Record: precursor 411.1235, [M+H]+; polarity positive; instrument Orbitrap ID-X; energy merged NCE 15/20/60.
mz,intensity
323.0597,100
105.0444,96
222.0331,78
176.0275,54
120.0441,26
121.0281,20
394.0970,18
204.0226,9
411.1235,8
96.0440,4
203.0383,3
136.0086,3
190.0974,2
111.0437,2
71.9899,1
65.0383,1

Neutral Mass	410.1161
Precursor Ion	C19H19N6O3S+
Fragments	394.0970 C19H16N5O3S+; 323.0597 C16H11N4O2S+; 204.0226 C9H6N3OS+; 203.0383 C9H7N4S+; 176.0275 C8H6N3S+; 120.0441 C7H6NO+; 105.0444 C6H5N2+
Neutral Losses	H3N (ammonia) to 394.0970
Formula	C19H18N6O3S
Rdbe	14
Groups	amide; benzene ring; pyridine; thiazole
Smiles	NC(=O)CCNC(=O)c1ccc(NC(=O)c2csc(Nc3ccccn3)n2)cc1
